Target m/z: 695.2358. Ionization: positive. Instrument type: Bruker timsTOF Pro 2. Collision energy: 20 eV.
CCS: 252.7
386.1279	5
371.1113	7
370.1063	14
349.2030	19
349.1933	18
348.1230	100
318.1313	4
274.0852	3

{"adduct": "[2M+H]+", "formula": "C13H21N3O6S", "fragments": "274.0852 C10H16N3O4S+", "name": "1,3-diethyl 2-(N-methyl-1,5-dimethyl-1H-pyrazole-4-sulfonamido)propanedioate", "smiles": "S(=O)(=O)(c1cnn(C)c1C)N(C)C(C(=O)OCC)C(=O)OCC"}
